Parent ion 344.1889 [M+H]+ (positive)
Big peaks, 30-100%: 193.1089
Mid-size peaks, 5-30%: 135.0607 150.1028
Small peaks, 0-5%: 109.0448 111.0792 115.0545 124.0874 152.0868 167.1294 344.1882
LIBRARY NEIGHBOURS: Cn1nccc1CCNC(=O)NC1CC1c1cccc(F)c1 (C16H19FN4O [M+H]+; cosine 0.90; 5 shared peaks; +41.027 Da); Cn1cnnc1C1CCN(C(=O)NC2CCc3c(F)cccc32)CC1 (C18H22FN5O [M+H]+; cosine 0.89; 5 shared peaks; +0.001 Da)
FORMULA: C18H22FN5O
PRECURSOR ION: C18H23FN5O+
FRAGMENTS: 193.1089 C9H13N4O+; 150.1028 C8H12N3+; 135.0607 C9H8F+
DIAGNOSTIC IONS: 109.0448 = fluorobenzyl
RDBE: 10
SMILES: C1(NC(=O)NC2CC2c2cccc(F)c2)CCc2nc(CC)nn2C1
INSTRUMENT: Bruker timsTOF Pro 2
COLLISION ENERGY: 40 eV
CCS: 183.3
